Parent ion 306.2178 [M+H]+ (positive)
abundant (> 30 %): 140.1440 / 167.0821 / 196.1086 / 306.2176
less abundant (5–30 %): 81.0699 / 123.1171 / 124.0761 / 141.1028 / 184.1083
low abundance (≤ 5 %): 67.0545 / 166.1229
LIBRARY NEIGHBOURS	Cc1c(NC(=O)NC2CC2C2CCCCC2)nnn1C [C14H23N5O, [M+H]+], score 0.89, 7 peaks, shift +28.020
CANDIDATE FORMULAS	C17H27N3O2 (+0.6 ppm), C16H32ClNO2 (-5.4 ppm), C10H24FN9O (+5.7 ppm), C13H23N9 (+9.4 ppm); 9 CHNOPSFCl formulas within 10 ppm
FORMULA	C17H27N3O2
FRAGMENTS	196.1086 C9H14N3O2+, 167.0821 C8H11N2O2+, 140.1440 C9H18N+
RDBE	6
SMILES	Cc1noc(C)c1CCNC(=O)NC1CC1C1CCCCC1
INSTRUMENT	Bruker timsTOF Pro 2
COLLISION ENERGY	20 eV
CCS	172.1
